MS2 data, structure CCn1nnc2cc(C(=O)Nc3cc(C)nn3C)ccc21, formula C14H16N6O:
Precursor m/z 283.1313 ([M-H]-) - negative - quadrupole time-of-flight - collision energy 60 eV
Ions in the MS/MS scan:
81.046 96 C4H5N2-
88.019 163
89.027 999
90.035 717
106.043 20 C5H4N3-
108.056 529 C5H6N3-
115.029 58 C7H3N2-
116.051 102
117.046 28 C7H5N2-
121.029 27
122.036 193 C5H4N3O-
182.069 22
CCS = 174.1
